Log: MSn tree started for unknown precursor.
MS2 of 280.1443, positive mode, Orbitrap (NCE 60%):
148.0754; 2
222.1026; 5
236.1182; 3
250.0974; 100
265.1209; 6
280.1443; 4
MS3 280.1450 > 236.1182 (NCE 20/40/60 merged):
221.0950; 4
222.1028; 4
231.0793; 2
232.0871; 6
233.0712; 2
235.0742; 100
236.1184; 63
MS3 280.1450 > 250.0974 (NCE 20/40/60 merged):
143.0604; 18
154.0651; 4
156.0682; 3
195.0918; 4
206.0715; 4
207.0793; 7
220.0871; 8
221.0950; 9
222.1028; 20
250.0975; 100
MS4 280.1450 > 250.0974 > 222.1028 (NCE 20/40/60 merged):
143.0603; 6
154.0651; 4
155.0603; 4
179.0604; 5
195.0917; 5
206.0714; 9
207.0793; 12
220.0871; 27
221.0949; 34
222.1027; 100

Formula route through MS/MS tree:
C17H18N3O+ -(C2H4O)-> C15H14N3+
C17H18N3O+ -(C2H6)-> C15H12N3O+ -(CO)-> C14H12N3+
1. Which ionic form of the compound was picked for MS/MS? [M+H]+
2. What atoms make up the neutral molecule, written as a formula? C17H17N3O
3. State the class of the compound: Organonitrogen compounds / Amines
4. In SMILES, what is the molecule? COc1ccc(N(C)c2nc(C)nc3ccccc23)cc1
5. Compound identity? Verubulin
